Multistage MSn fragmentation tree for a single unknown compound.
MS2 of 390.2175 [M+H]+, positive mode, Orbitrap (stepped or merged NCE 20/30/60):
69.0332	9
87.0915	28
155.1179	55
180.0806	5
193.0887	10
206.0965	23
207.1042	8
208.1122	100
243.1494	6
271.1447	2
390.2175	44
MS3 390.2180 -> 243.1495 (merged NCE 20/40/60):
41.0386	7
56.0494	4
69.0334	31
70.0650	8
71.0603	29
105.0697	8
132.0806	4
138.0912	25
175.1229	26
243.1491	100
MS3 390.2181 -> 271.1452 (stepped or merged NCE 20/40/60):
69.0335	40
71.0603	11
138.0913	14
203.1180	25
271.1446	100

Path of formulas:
C24H28N3O2+ -(C9H9NO)-> C15H19N2O+
C24H28N3O2+ -(C8H9N)-> C16H19N2O2+
Which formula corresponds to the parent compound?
C24H27N3O2
In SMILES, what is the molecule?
O=C(C1CC1)N1CCN(C(=O)C(c2ccccc2)N2CCc3ccccc32)CC1
